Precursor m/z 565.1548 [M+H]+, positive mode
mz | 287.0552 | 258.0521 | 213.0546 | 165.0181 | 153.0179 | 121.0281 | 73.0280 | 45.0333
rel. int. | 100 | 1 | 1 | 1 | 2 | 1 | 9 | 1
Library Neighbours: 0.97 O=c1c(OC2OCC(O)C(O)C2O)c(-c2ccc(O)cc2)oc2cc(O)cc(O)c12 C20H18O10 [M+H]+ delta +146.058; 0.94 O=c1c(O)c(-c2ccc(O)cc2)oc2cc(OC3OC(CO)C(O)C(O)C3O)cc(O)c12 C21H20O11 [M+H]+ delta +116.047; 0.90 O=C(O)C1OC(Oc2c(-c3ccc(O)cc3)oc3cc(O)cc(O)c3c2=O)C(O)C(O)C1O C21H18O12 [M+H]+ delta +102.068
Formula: C26H28O14
Fragments: 287.0552 C15H11O6+; 73.0280 C3H5O2+
Class: Phenylpropanoids and polyketides > Flavonoids > Flavonoid glycosides
Np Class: Shikimates and Phenylpropanoids / Flavonoids / Flavonols
Smiles: OC1C(C)OC(Oc2cc(O)c3c(=O)c(OC4OCC(O)C(O)C4O)c(-c4ccc(O)cc4)oc3c2)C(O)C1O
Name: Kaenpferol 3-xyloside 7-rhamnoside
Reported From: Vicia faba, Lotus tenuis, Lotus hirsutus and others
Instrument: Orbitrap ID-X
Collision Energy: 60% (normalized)
